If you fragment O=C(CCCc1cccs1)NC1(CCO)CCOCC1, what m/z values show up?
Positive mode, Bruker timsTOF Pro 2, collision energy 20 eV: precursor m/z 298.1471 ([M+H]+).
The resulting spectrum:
n	m/z	Int. %
1	81.0697	5
2	93.0702	11
3	99.0803	5
4	111.0795	3
5	146.1178	6
6	153.0375	100
7	170.0637	65
8	280.1363	4
9	298.1471	15
